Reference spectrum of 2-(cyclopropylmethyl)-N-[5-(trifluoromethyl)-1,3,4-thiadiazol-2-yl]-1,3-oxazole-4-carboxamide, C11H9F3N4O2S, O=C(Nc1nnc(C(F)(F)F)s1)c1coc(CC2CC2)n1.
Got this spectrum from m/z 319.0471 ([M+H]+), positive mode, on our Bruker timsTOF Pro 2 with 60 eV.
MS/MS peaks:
peaks = [(122.0603, 100, "C7H8NO+"), (94.0658, 89), (150.0554, 72, "C8H8NO2+"), (93.0578, 48), (77.0391, 43), (87.0008, 42, "C2H3N2S+"), (85.9701, 19), (67.0544, 18), (92.0491, 15, "C6H6N+"), (96.0091, 14, "C4H2NO2+"), (80.0499, 11, "C5H6N+"), (83.0502, 10), (95.0485, 10), (152.9719, 9, "C3F3N2S+"), (138.0252, 9), (153.9759, 6), (195.9779, 6, "C4HF3N3OS+"), (83.0361, 5), (121.0510, 4), (155.0065, 4)]
